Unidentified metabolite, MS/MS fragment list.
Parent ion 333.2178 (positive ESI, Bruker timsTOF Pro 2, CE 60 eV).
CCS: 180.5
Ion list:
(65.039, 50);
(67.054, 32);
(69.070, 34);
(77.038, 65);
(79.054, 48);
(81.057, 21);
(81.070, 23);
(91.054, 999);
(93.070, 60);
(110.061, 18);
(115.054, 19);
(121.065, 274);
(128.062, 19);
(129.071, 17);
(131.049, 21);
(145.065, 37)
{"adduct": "[M+H]+", "neutral_mass": "332.2100", "precursor_ion": "C19H29N2O3+", "fragments": "121.065 C8H9O+, 91.054 C7H7+, 77.038 C6H5+", "diagnostic_ions": "77.038 = phenyl", "formula": "C19H28N2O3", "rdbe": "7", "groups": "alcohol; methoxy; urea; benzene ring", "smiles": "N1(C(=O)NCC2(c3ccccc3OC)CCC2)CC(C(C)(C)O)C1"}
